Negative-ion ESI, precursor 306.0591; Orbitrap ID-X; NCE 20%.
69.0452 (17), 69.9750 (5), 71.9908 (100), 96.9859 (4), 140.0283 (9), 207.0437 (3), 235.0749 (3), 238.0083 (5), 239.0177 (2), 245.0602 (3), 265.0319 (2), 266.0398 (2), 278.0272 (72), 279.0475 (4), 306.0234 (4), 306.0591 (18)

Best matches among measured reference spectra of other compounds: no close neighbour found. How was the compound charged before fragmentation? [M-H]-. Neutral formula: C13H14ClN5S. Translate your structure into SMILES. CCn1c(CNc2ccc(Cl)cc2)nnc1SCC#N.
